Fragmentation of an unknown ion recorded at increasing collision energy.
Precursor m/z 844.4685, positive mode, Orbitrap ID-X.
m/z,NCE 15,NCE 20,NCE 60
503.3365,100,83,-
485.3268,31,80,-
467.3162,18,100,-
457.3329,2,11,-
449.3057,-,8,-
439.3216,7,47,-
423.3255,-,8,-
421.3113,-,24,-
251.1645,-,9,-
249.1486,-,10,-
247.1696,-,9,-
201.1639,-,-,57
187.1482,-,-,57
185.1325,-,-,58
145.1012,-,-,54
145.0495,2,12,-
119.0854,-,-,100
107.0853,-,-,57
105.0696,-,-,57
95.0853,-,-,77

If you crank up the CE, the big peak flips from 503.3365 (C30H47O6+) to 119.0854 (C9H11+).
{"adduct": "[M+NH4]+", "fragments": "503.3365 C30H47O6+, 485.3268 C30H45O5+, 467.3162 C30H43O4+, 457.3329 C29H45O4+, 439.3216 C29H43O3+, 421.3113 C29H41O2+, 201.1639 C15H21+, 187.1482 C14H19+", "formula": "C42H66O16", "smiles": "OC1C(COC2OC(CO)C(O)C(O)C2O)OC(OC(=O)C23CCC(C)(C)C(O)C2C2=CCC4C5(C)CCC(O)C(C)(C(=O)O)C5CCC4(C)C2(C)CC3)C(O)C1O"}
